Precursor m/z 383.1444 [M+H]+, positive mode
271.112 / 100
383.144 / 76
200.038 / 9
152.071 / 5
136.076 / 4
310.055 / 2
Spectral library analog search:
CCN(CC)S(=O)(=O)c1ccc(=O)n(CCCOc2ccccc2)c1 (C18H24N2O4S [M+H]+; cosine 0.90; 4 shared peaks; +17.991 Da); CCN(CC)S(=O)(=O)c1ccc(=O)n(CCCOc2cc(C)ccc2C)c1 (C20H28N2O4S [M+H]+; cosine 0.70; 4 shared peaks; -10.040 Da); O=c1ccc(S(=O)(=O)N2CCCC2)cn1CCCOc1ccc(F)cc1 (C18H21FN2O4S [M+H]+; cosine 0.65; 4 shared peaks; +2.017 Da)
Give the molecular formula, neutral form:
C18H23FN2O4S
Annotate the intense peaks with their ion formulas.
271.112 C12H19N2O3S+, 200.038 C8H10NO3S+, 152.071 C8H10NO2+, 136.076 C8H10NO+
Identify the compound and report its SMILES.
CCN(CC)S(=O)(=O)c1ccc(=O)n(CCCOc2ccc(F)cc2)c1
Instrument:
Bruker timsTOF Pro 2
Energy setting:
20 eV
CCS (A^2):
192.6
